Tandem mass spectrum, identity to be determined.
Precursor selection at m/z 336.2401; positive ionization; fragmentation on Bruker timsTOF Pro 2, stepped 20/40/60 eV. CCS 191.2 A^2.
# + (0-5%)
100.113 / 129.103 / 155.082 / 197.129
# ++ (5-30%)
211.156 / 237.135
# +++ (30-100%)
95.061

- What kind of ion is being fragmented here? [M+H]+
- Monoisotopic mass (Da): 335.2321
- What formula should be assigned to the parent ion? C17H30N5O2+
- Which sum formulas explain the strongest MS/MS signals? 237.135 C11H17N4O2+; 211.156 C10H19N4O+; 129.103 C6H13N2O+; 95.061 C5H7N2+
- Propose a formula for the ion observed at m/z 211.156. C10H19N4O+
- The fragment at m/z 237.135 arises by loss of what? C6H13N
- Which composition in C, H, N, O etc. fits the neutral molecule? C17H29N5O2
- Rings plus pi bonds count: 6
- What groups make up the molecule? amide; urea; pyrazole
- Identify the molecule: 3-[(cyclohexylcarbamoyl)amino]-N-ethyl-N-[(1-methyl-1H-pyrazol-4-yl)methyl]propanamide
- Structure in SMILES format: n1(C)cc(CN(CC)C(=O)CCNC(=O)NC2CCCCC2)cn1
